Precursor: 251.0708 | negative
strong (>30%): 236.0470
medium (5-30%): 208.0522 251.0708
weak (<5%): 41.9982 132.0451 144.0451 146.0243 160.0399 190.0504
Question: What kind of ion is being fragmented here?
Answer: [M-H]-
Question: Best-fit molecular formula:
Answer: C16H12O3
Question: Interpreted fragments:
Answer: 236.0470 C15H8O3-; 208.0522 C14H8O2-
Question: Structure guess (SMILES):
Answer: COc1ccc(C2C(=O)c3ccccc3C2=O)cc1
Question: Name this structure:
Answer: anisindione
Question: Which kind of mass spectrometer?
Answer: Orbitrap ID-X, MSn scans merged into one pseudo-MS2
Question: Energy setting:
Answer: NCE 20/30/40/60 merged
